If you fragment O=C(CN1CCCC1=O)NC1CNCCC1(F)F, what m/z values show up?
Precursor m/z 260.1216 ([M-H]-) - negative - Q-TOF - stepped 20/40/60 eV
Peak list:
84.0453 195
93.0454 39
123.0567 47
135.0566 165
141.0679 27
191.0833 70
211.0895 185
220.1095 429
240.1156 999
260.1219 866
